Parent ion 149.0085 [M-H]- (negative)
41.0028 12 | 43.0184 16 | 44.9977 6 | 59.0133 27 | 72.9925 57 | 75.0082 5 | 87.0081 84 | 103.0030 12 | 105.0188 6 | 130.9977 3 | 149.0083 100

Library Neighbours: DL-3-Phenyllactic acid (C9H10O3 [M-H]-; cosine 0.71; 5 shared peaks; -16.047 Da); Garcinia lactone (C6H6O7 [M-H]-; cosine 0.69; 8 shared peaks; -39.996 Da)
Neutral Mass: 150.0164
Candidate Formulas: C4H6O6 (-4.4 ppm), C5H7FO2S (+4.7 ppm)
Formula: C4H6O6
Fragments: 87.0081 C3H3O3-; 72.9925 C2HO3-; 59.0133 C2H3O2-
Class: Carbohydrates and carbohydrate conjugates
Np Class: Fatty acids; Fatty Acids and Conjugates; Hydroxy fatty acids
Smiles: O=C(O)C(O)C(O)C(=O)O
Name: Tartaric acid
Instrument: Orbitrap ID-X, MSn scans merged into one pseudo-MS2
Collision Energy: NCE 20/30/40/60 merged
